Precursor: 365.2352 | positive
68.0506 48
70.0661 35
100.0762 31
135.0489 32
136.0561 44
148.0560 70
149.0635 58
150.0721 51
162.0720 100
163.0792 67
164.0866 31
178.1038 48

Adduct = [M+H]+
Formula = C19H29FN4O2
Diagnostic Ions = 70.0661 = pyrrolinium (proline/pyrrolidine immonium)
Rdbe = 7
Smiles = COC1CNC(C(=O)NC(C)c2cc(F)ccc2N2CCN(C)CC2)C1
Instrument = Bruker timsTOF Pro 2
Collision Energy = 60 eV
Ccs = 180.5
